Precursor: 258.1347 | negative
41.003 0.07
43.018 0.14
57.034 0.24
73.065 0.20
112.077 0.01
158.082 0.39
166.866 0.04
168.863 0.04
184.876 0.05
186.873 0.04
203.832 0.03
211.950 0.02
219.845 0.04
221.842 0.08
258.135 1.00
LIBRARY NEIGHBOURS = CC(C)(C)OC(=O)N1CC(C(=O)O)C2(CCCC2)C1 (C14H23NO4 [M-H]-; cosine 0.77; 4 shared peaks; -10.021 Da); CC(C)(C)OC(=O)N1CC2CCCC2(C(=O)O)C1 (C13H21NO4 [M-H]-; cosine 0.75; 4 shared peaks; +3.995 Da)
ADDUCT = [M-H]-
CANDIDATE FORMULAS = C12H21NO5 (0.0 ppm), C8H17F4N5 (-0.1 ppm), C13H25NS2 (-3.3 ppm)
FORMULA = C12H21NO5
NEUTRAL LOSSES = C5H8O2 (a Boc group, as isobutene + CO2) to 158.082
SMILES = CC(C)(C)OC(=O)N1CC(C(=O)O)OC(C)(C)C1
INSTRUMENT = Orbitrap ID-X, MSn scans merged into one pseudo-MS2
COLLISION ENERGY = NCE 20/40/45/60 merged
